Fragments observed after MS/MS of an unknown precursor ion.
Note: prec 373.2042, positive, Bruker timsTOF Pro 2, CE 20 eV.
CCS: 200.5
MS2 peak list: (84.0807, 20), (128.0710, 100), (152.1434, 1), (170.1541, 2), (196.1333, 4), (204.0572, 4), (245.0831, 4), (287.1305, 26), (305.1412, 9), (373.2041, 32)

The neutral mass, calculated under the [M+H]+ assumption, is 373.2042 - 1.0073 = 372.1969 Da.
Taking C20H25FN4O2 from the 63 candidates at 10 ppm (+2.1 ppm error, RDBE 10).
Working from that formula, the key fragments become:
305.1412 C15H18FN4O2+, loss of C5H8
287.1305 C15H16FN4O+, loss of C5H10O
196.1333 C11H18NO2+, loss of C9H8FN3
128.0710 C6H10NO2+, loss of C14H16FN3
84.0807 C5H10N+, loss of C15H16FN3O2; tetrahydropyridinium (piperidine type)
Here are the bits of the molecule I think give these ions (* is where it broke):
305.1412 *OC1CCN(C(=O)Nc2cnn(-c3ccccc3F)c2)CC1
287.1305 *C1CCN(C(=O)Nc2cnn(-c3ccccc3F)c2)CC1
196.1333 *C(=O)N1CCC(OC2CCCC2)CC1
128.0710 *OC1CCN(C(*)=O)CC1
Confirmed: O=C(Nc1cnn(-c2ccccc2F)c1)N1CCC(OC2CCCC2)CC1 (C20H25FN4O2).
